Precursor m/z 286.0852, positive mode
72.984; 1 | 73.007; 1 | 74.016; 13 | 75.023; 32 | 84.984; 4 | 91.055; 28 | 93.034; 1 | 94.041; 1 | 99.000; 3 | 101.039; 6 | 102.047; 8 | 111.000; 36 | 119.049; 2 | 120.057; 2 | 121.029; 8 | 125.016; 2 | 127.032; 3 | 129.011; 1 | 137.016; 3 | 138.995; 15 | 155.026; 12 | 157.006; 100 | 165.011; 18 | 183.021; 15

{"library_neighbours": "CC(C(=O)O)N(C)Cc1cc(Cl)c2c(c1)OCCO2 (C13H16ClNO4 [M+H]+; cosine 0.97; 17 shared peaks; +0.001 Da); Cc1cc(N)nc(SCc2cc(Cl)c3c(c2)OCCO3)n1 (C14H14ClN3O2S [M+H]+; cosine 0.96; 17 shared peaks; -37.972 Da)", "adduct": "[M+H]+", "neutral_mass": "285.0768", "formula": "C13H16ClNO4", "diagnostic_ions": "91.055 = benzyl/tropylium", "groups": "carboxylic acid, tertiary amine, benzene ring, aryl chloride", "smiles": "CN(CCC(=O)O)Cc1cc(Cl)c2c(c1)OCCO2", "instrument": "Bruker timsTOF Pro 2", "collision_energy": "60 eV", "ccs": "165.1"}
